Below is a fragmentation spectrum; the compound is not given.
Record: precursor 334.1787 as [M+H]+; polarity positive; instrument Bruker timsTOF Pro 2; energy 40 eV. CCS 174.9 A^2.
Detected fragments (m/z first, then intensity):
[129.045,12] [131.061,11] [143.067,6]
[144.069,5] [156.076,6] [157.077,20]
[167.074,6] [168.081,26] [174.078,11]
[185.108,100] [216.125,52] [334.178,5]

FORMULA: C18H19N7
SMILES: Cn1ncc2c(NC3CCCN(c4ccccc4C#N)C3)ncnc21
